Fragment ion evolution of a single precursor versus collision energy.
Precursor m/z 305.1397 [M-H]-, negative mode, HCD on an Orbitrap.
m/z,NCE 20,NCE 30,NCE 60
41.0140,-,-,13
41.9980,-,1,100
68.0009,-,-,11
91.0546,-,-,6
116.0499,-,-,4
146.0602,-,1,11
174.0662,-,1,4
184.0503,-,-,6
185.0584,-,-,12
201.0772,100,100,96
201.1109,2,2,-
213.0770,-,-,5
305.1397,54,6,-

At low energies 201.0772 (C10H9N4O-) dominates the spectrum; 41.9980 (CNO-) does so at high energies.
{"formula": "C18H18N4O", "smiles": "O=c1nc(NCCc2ccccc2)[nH]nc1Cc1ccccc1"}
